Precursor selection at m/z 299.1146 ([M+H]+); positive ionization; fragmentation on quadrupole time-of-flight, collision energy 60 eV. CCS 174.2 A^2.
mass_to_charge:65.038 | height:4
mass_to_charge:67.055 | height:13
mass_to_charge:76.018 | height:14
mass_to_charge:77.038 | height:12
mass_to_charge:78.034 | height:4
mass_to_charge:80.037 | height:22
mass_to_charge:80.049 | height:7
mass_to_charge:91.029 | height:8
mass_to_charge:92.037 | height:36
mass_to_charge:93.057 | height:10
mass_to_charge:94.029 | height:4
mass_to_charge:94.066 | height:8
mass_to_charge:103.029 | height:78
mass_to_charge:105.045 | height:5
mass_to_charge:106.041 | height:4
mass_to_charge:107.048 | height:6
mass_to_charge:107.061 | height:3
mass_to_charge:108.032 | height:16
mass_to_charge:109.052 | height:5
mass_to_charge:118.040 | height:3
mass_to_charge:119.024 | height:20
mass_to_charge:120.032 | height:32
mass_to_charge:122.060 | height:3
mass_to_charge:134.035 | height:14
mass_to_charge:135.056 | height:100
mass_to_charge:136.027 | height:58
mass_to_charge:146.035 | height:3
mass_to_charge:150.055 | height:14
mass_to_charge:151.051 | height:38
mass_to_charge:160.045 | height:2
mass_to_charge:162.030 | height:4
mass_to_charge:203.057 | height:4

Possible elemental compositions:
C8H20ClN6O2P (-0.2 ppm), C15H14N4O3 (+2.5 ppm), C13H19N2O4P (-3.1 ppm), C10H20FN2O5P (-6.9 ppm); 38 CHNOPSFCl formulas within 10 ppm
Predicted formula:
C15H14N4O3
Total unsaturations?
11
Which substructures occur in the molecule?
methoxy, pyridine
Structure, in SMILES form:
COc1ccc(-c2noc(-c3noc4c3CCCC4)n2)cn1
